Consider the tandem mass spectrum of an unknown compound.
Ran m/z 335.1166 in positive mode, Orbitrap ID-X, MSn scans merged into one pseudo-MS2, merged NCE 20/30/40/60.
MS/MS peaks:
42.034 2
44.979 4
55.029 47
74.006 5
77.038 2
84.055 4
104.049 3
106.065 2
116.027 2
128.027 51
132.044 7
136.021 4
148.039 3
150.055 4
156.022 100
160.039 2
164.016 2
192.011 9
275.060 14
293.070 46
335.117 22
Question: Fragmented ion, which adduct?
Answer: [M+H]+
Question: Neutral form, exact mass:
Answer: 334.1100
Question: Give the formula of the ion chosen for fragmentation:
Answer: C15H19N4O3S+
Question: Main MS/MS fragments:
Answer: 293.070 C12H13N4O3S+; 275.060 C12H11N4O2S+; 192.011 C9H6NO2S+; 156.022 C5H6N3OS+; 150.055 C8H8NO2+; 132.044 C8H6NO+; 128.027 C4H6N3S+; 74.006 C2H4NS+
Question: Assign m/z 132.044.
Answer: C8H6NO+
Question: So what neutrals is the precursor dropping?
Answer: C3H6 (propene) to 293.070
Question: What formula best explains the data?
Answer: C15H18N4O3S
Question: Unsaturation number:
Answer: 9
Question: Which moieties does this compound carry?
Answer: ester; amide; thioether; benzene ring
Question: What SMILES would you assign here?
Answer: CC(C)OC(=O)c1cccc(NC(=O)CSc2nncn2C)c1
